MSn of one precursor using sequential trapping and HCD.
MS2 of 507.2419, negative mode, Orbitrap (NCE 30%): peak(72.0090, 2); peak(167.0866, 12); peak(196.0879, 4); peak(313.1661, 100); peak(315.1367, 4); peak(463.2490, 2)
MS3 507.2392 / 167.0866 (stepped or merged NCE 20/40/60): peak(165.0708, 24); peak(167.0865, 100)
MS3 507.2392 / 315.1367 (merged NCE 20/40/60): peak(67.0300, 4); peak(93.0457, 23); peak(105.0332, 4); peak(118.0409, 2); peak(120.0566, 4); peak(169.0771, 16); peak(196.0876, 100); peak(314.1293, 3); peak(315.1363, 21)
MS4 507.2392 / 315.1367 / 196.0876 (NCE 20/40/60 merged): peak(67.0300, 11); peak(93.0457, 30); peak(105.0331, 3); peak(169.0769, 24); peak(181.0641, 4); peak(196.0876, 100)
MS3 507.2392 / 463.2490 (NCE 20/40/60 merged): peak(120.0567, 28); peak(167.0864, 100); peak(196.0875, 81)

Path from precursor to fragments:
C31H31N4O3-, minus C18H20N4O3 gives C13H11-
C31H31N4O3-, minus CO2 gives C30H31N4O-
Q: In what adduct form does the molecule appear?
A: [M-H]-
Q: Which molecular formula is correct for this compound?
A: C31H32N4O3
Q: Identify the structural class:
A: Diphenylmethanes
Q: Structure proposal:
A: c1(N(C)C)ccc(Cn2cnc3c2CC(C(=O)O)N(C(=O)C(c2ccccc2)c2ccccc2)C3)cc1C
